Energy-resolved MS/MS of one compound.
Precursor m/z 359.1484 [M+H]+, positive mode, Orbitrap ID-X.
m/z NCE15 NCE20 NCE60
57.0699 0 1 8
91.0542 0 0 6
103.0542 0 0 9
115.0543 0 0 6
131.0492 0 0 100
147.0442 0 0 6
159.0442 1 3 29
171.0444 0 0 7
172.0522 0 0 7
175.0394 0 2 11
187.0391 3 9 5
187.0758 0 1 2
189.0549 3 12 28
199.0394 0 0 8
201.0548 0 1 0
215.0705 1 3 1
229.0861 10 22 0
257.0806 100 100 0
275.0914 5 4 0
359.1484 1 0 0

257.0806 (C15H13O4+) is most intense at low collision energy but is overtaken by 131.0492 (C9H7O+) at high collision energy.
1. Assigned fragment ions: 257.0806 C15H13O4+, 229.0861 C14H13O3+, 189.0549 C11H9O3+, 175.0394 C10H7O3+, 159.0442 C10H7O2+, 131.0492 C9H7O+
2. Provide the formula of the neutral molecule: C20H22O6
3. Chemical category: Coumarins and derivatives
4. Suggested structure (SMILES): C=C1COC(c2c(OC)ccc3ccc(=O)oc23)C1OC(=O)CC(C)C
